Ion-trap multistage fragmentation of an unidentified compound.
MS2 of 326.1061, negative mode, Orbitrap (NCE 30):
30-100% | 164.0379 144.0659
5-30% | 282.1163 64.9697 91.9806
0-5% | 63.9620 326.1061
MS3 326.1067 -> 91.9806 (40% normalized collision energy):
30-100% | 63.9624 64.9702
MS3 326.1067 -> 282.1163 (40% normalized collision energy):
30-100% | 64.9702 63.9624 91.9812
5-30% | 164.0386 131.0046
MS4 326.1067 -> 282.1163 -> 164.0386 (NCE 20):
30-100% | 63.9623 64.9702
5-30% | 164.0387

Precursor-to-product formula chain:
C15H20NO5S- -(C14H18O3)-> CH2NO2S-
C15H20NO5S- -(CO2)-> C14H20NO3S- -(C9H10)-> C5H10NO3S-
Adduct: [M-H]-
Formula: C15H21NO5S
Smiles: COC1(C(=O)O)CCN(S(=O)(=O)Cc2c(C)cccc2C)C1
